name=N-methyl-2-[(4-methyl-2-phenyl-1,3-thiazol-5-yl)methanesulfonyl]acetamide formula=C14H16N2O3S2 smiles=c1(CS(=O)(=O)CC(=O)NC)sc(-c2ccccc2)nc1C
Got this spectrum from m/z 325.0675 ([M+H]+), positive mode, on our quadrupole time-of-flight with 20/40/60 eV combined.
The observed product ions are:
strong (>30%): 189.060 188.053
medium (5-30%): 190.058 104.050 85.011
weak (<5%): 325.068 261.106 156.081 147.026 121.011 115.054 70.995
Collision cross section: 173.8
